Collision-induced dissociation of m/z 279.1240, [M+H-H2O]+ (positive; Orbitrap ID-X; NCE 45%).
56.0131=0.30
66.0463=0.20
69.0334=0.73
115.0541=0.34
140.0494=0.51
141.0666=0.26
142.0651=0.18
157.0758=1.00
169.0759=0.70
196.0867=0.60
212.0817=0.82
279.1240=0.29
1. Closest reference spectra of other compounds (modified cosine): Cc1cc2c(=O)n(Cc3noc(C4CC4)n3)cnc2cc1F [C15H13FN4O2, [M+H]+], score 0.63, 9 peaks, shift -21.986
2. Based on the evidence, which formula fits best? C16H16N4O2
3. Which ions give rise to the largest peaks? 169.0759 C11H9N2+; 157.0758 C10H9N2+; 142.0651 C10H8N+; 140.0494 C10H6N+
4. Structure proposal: OC(c1ccccc1)c1cnn(Cc2noc(C3CC3)n2)c1
